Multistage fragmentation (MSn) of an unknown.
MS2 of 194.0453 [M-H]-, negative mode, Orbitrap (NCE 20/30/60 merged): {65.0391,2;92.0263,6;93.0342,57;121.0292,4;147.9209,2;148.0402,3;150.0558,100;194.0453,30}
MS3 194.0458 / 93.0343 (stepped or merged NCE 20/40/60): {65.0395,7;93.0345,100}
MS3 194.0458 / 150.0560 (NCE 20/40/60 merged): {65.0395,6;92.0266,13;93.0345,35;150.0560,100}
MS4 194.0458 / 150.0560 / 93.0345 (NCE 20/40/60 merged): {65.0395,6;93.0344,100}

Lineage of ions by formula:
C9H8NO4-, minus C3H3NO3 gives C6H5O-
C9H8NO4-, minus CO2 gives C8H8NO2-, minus C2H3NO gives C6H5O-
Elemental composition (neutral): C9H9NO4. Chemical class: Benzoic acids and derivatives. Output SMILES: O=C(O)CNC(=O)c1cccc(O)c1. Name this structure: 3-hydroxyhippuric acid.
